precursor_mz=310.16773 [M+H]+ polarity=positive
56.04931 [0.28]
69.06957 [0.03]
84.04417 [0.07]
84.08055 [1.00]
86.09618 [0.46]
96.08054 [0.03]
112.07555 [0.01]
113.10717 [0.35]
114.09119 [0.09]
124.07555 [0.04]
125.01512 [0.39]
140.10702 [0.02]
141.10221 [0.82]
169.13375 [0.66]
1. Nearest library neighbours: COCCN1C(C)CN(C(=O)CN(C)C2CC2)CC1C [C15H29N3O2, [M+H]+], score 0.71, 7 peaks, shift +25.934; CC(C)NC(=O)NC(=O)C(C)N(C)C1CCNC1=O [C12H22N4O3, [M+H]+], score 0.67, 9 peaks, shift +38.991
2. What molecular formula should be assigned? C16H24ClN3O
3. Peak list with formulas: 169.13375 C9H17N2O+, 141.10221 C7H13N2O+, 84.08055 C5H10N+
4. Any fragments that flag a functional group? 125.01512 = chlorobenzyl, 84.08055 = tetrahydropyridinium (piperidine type)
5. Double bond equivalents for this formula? 6
6. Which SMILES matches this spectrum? NC(CCNCc1ccc(Cl)cc1)C(=O)N1CCCCC1
7. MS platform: Orbitrap ID-X
8. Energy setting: NCE 60%
